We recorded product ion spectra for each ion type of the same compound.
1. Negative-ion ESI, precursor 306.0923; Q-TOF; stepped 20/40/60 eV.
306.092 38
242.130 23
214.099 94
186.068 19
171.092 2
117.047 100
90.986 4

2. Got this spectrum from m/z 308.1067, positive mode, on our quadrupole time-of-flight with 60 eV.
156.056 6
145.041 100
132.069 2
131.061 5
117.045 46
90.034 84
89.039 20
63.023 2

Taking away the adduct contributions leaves 307.0996 from 306.0923 as [M-H]-; 307.0994 from 308.1067 as [M+H]+.
Formula	C14H17N3O3S
Fragments	from the [M-H]- precursor, 242.130 C14H16N3O-; 214.099 C12H12N3O-; 186.068 C10H8N3O-; 117.047 C7H5N2-; 90.986 C2H3O2S-
Name	4-(1H-indazole-3-carbonyl)-2,2-dimethyl-1lambda6-thiomorpholine-1,1-dione
Smiles	CC1(C)CN(C(=O)c2n[nH]c3ccccc23)CCS1(=O)=O
